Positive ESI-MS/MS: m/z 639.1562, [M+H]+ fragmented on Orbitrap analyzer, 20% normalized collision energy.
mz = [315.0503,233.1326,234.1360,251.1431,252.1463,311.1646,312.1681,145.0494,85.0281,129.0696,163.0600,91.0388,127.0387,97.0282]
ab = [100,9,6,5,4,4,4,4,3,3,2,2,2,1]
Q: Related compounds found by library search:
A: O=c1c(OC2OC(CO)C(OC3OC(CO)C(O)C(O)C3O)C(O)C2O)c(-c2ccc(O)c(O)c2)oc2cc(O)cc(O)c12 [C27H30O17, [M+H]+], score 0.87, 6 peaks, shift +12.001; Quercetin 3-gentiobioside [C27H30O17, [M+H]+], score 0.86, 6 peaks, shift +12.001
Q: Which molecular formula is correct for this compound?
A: C28H30O17
Q: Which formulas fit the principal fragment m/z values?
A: 315.0503 C16H11O7+; 145.0494 C6H9O4+; 85.0281 C4H5O2+
Q: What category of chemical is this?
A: Flavonoid glycosides
Q: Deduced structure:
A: O=c1c(OC2OC(CO)C(O)C(O)C2OC2OC(CO)C(O)C(O)C2O)c(-c2ccc(O)cc2)oc2cc3c(c(O)c12)OCO3
